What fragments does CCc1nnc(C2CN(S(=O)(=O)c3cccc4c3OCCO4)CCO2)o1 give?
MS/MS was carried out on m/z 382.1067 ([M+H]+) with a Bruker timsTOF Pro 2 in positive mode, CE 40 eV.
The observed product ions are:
strong (>30%): 107.014 135.045
medium (5-30%): 99.056 125.072 152.083 166.098 183.012 199.007
weak (<5%): 84.045 128.059 151.040 163.052
CCS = 182.8
